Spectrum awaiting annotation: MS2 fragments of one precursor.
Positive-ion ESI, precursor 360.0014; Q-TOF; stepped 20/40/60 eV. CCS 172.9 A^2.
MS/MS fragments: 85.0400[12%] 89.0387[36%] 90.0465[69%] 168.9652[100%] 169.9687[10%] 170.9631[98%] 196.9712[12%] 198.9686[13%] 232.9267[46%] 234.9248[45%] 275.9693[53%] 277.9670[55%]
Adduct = [M+H]+
Formula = C12H14BrN3O3S
Smiles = Cc1noc(C(C)NS(=O)(=O)c2ccc(Br)c(C)c2)n1
